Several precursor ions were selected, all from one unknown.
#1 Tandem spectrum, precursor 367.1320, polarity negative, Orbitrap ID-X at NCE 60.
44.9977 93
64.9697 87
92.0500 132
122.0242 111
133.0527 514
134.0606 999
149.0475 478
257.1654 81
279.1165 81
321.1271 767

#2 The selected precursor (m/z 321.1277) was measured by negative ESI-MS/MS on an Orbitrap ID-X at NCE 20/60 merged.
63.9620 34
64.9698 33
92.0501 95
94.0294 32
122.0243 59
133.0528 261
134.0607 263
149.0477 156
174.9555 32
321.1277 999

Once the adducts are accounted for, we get 322.1338 from 367.1320 as [M+HCOO]-; 322.1350 from 321.1277 as [M-H]-.
Which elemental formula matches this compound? C16H22N2O3S. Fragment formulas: from the [M+HCOO]- precursor, 321.1271 C16H21N2O3S-; 134.0606 C8H8NO-; 133.0527 C8H7NO-; 92.0500 C6H6N-; 64.9697 HO2S-. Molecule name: N-(4-{[(bicyclo[2.2.1]hept-2-ylmethyl)amino]sulfonyl}phenyl)acetamide. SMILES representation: CC(=O)Nc1ccc(S(=O)(=O)NCC2CC3CCC2C3)cc1.
